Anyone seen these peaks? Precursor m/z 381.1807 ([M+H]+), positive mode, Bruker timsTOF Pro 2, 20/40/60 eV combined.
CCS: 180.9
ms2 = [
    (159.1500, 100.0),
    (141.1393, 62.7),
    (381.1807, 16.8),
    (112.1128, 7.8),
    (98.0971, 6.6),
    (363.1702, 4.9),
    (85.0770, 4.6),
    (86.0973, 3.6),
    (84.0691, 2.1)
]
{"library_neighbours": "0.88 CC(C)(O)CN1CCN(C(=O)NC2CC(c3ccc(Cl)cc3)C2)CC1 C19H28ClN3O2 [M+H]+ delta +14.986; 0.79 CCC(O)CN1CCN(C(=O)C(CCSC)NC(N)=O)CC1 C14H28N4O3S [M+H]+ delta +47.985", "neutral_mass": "380.1728", "formula": "C17H25ClN6O2", "smiles": "CC(C)(O)CN1CCN(C(=O)NCCc2cnc3c(Cl)cnn3c2)CC1"}
